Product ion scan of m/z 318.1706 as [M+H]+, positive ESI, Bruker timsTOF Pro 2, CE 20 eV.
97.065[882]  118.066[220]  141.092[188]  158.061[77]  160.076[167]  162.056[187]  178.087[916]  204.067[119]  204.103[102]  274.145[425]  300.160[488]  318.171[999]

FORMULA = C18H23NO4
NEUTRAL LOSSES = H2O (water) to 300.160
SMILES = CC1OC(C)C(C(=O)N2CC(CC(=O)O)c3ccccc32)C1C
